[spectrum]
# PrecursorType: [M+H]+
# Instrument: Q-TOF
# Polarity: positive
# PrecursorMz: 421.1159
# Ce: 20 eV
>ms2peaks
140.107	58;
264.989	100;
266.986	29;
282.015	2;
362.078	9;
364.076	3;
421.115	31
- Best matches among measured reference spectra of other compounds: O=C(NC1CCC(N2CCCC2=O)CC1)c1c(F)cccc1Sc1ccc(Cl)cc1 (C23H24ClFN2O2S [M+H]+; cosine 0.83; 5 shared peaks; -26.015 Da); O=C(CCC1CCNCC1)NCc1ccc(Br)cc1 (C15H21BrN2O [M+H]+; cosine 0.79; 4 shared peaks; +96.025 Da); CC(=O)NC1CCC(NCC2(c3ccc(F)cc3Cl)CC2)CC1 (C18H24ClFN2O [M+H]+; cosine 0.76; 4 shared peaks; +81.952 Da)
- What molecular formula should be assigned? C21H22ClFN2O2S
- Formula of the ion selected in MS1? C21H23ClFN2O2S+
- Which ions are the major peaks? 362.078 C19H18ClFNOS+, 264.989 C13H7ClFOS+, 140.107 C8H14NO+
- Which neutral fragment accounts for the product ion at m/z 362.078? C2H5NO
- Detected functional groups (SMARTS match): amide, benzene ring, aryl fluoride, aryl chloride
- SMILES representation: CC(=O)NC1CCC(NC(=O)c2c(F)cccc2Sc2ccc(Cl)cc2)CC1
- Name: 2-[(4-chlorophenyl)sulfanyl]-N-(4-acetamidocyclohexyl)-6-fluorobenzamide
